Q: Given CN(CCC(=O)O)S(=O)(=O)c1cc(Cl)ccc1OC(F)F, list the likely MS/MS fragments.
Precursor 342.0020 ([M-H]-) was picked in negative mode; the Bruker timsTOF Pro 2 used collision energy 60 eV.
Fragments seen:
intense: [141.983; 219.985; 125.988; 126.995]
moderate: [190.958; 189.949; 140.999; 124.979]
faint: [174.963]
